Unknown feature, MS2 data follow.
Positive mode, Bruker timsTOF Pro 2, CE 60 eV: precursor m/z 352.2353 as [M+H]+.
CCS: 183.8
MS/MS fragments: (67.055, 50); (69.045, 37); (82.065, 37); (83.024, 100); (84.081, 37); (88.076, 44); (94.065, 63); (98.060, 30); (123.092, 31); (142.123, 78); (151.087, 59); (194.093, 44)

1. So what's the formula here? C17H29N5O3
2. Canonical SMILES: Cc1noc(C2CCN(C(=O)NC(C)C(C)N3CCOCC3)CC2)n1
